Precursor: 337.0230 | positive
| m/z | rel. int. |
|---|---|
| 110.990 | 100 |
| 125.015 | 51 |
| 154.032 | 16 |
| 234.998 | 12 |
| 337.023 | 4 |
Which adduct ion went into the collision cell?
[M+H]+
Which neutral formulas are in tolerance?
C15H13ClN2OS2 (-0.2 ppm), C11H12O10S (+1.8 ppm), C10H16ClF2O4PS (-1.9 ppm), C11H13Cl2F3O4 (+4.2 ppm), C8H10ClFN8S2 (+4.4 ppm); 63 CHNOPSFCl formulas within 5 ppm
Based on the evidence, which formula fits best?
C15H13ClN2OS2
Assign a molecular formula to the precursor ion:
C15H14ClN2OS2+
Proposed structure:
O=C(c1cccs1)N1CCN=C1SCc1ccccc1Cl
Instrument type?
Orbitrap ID-X
Which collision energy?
NCE 30%
